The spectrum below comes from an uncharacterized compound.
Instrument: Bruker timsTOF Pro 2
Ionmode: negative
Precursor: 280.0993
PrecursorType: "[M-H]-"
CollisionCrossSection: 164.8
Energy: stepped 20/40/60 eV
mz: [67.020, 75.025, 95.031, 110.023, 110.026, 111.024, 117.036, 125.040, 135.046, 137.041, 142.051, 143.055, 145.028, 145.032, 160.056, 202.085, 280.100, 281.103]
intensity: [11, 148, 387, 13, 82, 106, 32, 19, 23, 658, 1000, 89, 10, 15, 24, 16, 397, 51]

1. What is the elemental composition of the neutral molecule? C14H16FNO4
2. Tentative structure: COc1cccc(F)c1C(C)NC(=O)C1CC1C(=O)O
